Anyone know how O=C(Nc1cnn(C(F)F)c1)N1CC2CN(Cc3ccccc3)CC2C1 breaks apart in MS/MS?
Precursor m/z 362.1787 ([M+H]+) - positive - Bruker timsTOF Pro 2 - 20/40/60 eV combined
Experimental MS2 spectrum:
    362.179 <63> [C18H22F2N5O+]
    250.079 <2>
    229.134 <14> [C14H17N2O+]
    203.155 <10> [C13H19N2+]
    139.087 <7> [C7H11N2O+]
    91.055 <100>
    65.039 <2> [C5H5+]
CCS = 185.7
